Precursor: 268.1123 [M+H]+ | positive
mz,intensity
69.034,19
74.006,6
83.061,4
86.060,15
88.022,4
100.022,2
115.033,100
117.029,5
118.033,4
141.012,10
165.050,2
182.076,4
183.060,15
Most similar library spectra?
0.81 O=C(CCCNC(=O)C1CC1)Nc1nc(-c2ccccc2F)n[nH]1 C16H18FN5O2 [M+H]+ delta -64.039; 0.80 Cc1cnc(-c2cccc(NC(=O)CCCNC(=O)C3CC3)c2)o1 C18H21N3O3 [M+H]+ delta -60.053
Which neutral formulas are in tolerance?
C9H15F6NO (-2.8 ppm), C12H17N3O2S (+3.3 ppm), C11H22ClNO2S (-3.6 ppm), C14H18ClNO2 (+9.0 ppm); 20 CHNOPSFCl formulas within 10 ppm
Which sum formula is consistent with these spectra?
C12H17N3O2S
MS2 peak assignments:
183.060 C8H11N2OS+; 115.033 C4H7N2S+; 69.034 C4H5O+
Annotated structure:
C1CC1C(=O)NCCCC(=O)Nc1cc(C)ns1
Instrument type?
Bruker timsTOF Pro 2
Energy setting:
40 eV
CCS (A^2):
161.0
